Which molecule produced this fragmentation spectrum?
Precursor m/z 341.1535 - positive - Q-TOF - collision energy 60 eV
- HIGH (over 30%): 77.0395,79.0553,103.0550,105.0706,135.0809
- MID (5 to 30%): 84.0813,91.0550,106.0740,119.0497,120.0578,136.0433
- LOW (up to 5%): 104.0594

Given [M+H]+, one obtains M = 341.1535 - 1.0073 = 340.1462 Da.
Taking C16H24N2O4S from the 58 candidates at 10 ppm (+1.6 ppm error, RDBE 6).
Going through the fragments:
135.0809 C9H11O+, loss of C7H14N2O3S
120.0578 C8H8O+, loss of C8H17N2O3S
105.0706 C8H9+, loss of C8H16N2O4S
103.0550 C8H7+, loss of C8H18N2O4S
84.0813 C5H10N+, loss of C11H15NO4S
79.0553 C6H7+, loss of C10H18N2O4S
77.0395 C6H5+, loss of C10H20N2O4S; phenyl
Structural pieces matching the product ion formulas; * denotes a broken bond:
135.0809 *C(C)c1cccc(OC)c1
105.0706 *c1cccc(C(*)C)c1
103.0550 *c1cccc(C(*)C)c1
79.0553 *c1cccc(*)c1
The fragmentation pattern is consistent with CCN(C(=O)N1CCS(=O)(=O)CC1)C(C)c1cccc(OC)c1, formula C16H24N2O4S.
Note: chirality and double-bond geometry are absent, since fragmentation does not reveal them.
